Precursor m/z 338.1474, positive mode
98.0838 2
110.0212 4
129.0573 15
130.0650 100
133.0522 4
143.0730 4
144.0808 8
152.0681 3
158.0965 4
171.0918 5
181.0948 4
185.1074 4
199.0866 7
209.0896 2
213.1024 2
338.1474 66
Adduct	[M+H]+
Formula	C17H18F3N3O
Smiles	c1ccc2c(C(=O)N3CCN(CC(F)(F)F)C(C)C3)ccnc2c1
Instrument	Orbitrap ID-X
Collision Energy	merged NCE 20/45/60
